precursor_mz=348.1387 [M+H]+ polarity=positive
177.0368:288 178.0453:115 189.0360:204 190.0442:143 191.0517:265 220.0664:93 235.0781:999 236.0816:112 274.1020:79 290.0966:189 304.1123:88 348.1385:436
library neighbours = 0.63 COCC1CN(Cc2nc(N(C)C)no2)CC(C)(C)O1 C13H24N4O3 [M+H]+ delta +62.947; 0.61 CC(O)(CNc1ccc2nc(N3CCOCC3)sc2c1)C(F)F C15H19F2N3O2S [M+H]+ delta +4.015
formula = C17H21N3O3S
precursor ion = C17H22N3O3S+
smiles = COC(=O)C(Nc1ccc2nc(N3CCOCC3)sc2c1)C1CC1
instrument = Bruker timsTOF Pro 2
collision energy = 40 eV
ccs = 189.4
